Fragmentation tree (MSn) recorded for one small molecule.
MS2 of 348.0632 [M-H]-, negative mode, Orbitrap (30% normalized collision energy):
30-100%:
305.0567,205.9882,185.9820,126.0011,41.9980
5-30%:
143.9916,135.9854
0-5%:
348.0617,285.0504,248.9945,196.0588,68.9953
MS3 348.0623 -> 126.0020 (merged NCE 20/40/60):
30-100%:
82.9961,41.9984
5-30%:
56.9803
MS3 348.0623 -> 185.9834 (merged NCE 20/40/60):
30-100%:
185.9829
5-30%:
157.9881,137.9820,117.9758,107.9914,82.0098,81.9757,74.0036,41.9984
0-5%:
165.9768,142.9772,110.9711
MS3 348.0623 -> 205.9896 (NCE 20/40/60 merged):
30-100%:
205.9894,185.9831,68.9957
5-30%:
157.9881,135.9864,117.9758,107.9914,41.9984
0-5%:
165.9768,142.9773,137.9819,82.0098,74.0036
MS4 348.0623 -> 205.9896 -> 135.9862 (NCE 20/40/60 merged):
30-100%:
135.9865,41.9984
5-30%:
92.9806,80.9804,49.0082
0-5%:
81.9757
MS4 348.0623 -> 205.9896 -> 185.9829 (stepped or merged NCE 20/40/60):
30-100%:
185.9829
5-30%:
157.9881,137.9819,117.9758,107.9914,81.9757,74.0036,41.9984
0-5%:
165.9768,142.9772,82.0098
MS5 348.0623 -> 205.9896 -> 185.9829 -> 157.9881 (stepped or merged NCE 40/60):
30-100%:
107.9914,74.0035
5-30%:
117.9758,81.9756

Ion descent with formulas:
C13H13F3N3O3S- -(C8H9F3N2O2)-> C5H4NOS-
C13H13F3N3O3S- -(C6H11FN2O2)-> C7H2F2NOS-
C13H13F3N3O3S- -(C6H10N2O2)-> C7H3F3NOS- -(CHF3)-> C6H2NOS-
C13H13F3N3O3S- -(C6H10N2O2)-> C7H3F3NOS- -(FH)-> C7H2F2NOS- -(CO)-> C6H2F2NS-
FORMULA	C13H14F3N3O3S
SMILES	CC(C)CN1C(=O)NC(NC(=O)c2cccs2)(C(F)(F)F)C1=O
